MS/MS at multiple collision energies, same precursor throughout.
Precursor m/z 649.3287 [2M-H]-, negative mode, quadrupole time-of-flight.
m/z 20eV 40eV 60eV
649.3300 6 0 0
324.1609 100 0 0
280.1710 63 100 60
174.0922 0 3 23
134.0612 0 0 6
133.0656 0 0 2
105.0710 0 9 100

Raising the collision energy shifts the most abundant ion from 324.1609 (C20H22NO3-) to 105.0710 (C8H9-).
Main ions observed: 324.1609 C20H22NO3-; 280.1710 C19H22NO-; 174.0922 C11H12NO-; 105.0710 C8H9-. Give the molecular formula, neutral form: C20H23NO3. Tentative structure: Cc1ccccc1CC(C)(C)NC(=O)c1cccc(CC(=O)O)c1. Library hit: 2-(3-{[2-methyl-1-(2-methylphenyl)propan-2-yl]carbamoyl}phenyl)acetic acid.
